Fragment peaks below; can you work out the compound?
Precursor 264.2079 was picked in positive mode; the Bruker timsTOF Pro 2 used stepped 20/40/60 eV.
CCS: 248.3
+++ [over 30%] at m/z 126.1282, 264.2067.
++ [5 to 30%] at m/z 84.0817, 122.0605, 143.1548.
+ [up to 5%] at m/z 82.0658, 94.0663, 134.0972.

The [M+H]+ assignment implies a neutral mass of 264.2079 - 1.0073 = 263.2006 Da.
Candidate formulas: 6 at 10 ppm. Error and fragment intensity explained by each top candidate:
C12H26FN3O2 -1.1 ppm, 76%
C15H25N3O +3.3 ppm, 86%
C8H22FN9 +9.1 ppm, 75%
Assigned: C15H25N3O; ppm error +3.3; rings + double bonds 5.
With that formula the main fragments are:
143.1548 C8H19N2+, loss of C7H7NO
126.1282 C8H16N+, loss of C7H10N2O
122.0605 C7H8NO+, loss of C8H18N2
94.0663 C6H8N+, loss of C9H18N2O
84.0817 C5H10N+, loss of C10H16N2O; tetrahydropyridinium (piperidine type)
Pieces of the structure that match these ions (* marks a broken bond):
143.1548 *NC1CCN(C(C)C)CC1
126.1282 *C1CCN(C(C)C)CC1
122.0605 *Cc1nc(C)ccc1O
94.0663 *c1ccc(C)nc1*
Result: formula C15H25N3O, SMILES c1cc(O)c(CNC2CCN(C(C)C)CC2)nc1C
